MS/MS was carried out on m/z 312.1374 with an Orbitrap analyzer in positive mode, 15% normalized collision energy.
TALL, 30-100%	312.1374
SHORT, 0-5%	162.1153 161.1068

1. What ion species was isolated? [M+H]+
2. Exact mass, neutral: 311.1304
3. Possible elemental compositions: C14H21N3O3S (-0.8 ppm), C12H23FNO5P (+1.1 ppm), C11H22FN3O4S (-4.4 ppm); 17 CHNOPSFCl formulas within 5 ppm
4. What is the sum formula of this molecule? C14H21N3O3S
5. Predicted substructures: aniline nitrogen, sulfonamide, benzene ring, morpholine, pyrrolidine
6. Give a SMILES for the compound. C1COCCN1S(=O)(=O)c1ccc(N2CCCC2)c(N)c1
